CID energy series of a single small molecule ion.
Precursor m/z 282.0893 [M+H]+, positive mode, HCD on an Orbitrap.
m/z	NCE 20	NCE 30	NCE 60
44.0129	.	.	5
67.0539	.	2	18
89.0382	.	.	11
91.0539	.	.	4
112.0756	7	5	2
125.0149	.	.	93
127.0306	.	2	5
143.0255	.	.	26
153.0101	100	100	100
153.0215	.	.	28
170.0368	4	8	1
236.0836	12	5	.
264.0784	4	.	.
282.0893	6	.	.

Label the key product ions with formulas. 236.0836 C13H15ClNO+; 153.0101 C8H6ClO+; 125.0149 C7H6Cl+; 89.0382 C7H5+; 67.0539 C5H7+. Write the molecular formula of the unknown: C14H16ClNO3. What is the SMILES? Cc1ccc(C(=O)NC2CCC(C(=O)O)C2)cc1Cl.
